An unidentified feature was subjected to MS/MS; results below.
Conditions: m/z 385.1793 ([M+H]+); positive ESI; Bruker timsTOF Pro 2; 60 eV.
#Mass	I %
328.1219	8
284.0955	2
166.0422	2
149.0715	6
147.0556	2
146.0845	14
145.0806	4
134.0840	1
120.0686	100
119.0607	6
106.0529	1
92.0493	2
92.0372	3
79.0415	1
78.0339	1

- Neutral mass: 384.1717
- Formula, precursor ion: C21H26ClN4O+
- Label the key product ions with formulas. 328.1219 C18H19ClN3O+; 149.0715 C8H9N2O+; 146.0845 C9H10N2+; 120.0686 C7H8N2+; 119.0607 C7H7N2+; 92.0372 C5H4N2+
- State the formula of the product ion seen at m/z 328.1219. C18H19ClN3O+
- m/z 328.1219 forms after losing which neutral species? C3H7N
- What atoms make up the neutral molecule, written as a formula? C21H25ClN4O
- How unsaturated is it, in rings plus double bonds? 11
- Substructures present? amide, tertiary amine, aniline nitrogen, benzene ring, pyridine, piperazine, aryl chloride
- Structure, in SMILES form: CN1CCN(c2cc(C(=O)N3CC(C)(C)c4c(Cl)cccc43)ccn2)CC1
